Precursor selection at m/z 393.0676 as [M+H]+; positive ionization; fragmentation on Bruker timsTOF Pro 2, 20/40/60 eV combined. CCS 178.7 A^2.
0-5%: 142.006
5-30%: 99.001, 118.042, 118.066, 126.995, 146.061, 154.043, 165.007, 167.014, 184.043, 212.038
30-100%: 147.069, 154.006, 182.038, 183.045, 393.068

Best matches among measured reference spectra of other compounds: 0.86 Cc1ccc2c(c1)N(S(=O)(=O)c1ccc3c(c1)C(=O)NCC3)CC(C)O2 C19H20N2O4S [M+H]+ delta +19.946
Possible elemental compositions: C16H11ClF2N6O2 (+0.8 ppm), C18H17ClN2O4S (+1.4 ppm), C15H16F3N2O3PS (+8.1 ppm); 222 CHNOPSFCl formulas within 10 ppm
State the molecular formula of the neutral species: C18H17ClN2O4S
Give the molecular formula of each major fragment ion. 212.038 C9H10NO3S+, 182.038 C9H9ClNO+, 154.006 C7H5ClNO+, 146.061 C9H8NO+, 118.066 C8H8N+
Report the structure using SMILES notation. c1(S(=O)(=O)N2CC(C)Oc3c(Cl)cccc32)ccc2c(c1)C(=O)NCC2
What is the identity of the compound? 7-[(8-chloro-2-methyl-3,4-dihydro-2H-1,4-benzoxazin-4-yl)sulfonyl]-1,2,3,4-tetrahydroisoquinolin-1-one
